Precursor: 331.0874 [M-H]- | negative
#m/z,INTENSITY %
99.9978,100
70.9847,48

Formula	C15H16N4O3S
Fragments	99.9978 C2H2N3S-
Smiles	O=C(Nc1cnns1)NC(c1ccc2c(c1)OCCO2)C1CC1
Instrument	Bruker timsTOF Pro 2
Collision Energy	40 eV
Ccs	183.1
